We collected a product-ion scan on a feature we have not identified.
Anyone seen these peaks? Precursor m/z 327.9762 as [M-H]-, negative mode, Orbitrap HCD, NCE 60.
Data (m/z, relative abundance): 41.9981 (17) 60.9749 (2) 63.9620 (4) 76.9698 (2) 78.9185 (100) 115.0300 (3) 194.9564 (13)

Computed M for [M-H]-: 327.9762 + 1.0073 = 328.9835
The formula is C11H12BrN3O2S (+0.4 ppm, RDBE 7).
Working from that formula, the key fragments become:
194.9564 C7H4BrN2-, loss of C4H7NO2S
78.9185 Br-, loss of C11H11N3O2S; bromide
41.9981 CNO-, loss of C10H11BrN2OS; cyanate
This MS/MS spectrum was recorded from C[S+]([O-])CCNC(=O)c1ccc2c(Br)cnn2c1, which has the formula C11H12BrN3O2S.
